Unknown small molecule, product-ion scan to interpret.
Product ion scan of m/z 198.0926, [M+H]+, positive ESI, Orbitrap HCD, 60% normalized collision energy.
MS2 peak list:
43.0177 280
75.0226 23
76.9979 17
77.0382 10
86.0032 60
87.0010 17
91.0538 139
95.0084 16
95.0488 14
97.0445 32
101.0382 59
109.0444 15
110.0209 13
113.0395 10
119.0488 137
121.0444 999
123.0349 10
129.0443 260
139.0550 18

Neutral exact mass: 197.0852. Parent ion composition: C10H13FNO2+. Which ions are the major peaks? 121.0444 C8H6F+; 119.0488 C8H7O+; 43.0177 C2H3O+. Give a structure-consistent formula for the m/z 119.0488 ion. C8H7O+. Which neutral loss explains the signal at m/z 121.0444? C2H7NO2. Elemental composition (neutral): C10H12FNO2. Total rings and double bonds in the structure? 5. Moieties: carboxylic acid, secondary amine, benzene ring, aryl fluoride. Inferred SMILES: CNC(C)(C(=O)O)c1ccc(F)cc1.
